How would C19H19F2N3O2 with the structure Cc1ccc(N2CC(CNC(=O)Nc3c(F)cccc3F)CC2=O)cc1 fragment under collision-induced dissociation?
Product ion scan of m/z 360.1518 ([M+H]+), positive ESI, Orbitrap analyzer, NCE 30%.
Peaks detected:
231.1127 100 C13H15N2O2+
205.1332 9 C12H17N2O+
188.1066 3 C12H14NO+
186.0909 2 C12H12NO+
130.0459 27 C6H6F2N+
98.0595 2 C5H8NO+
96.0439 5 C5H6NO+
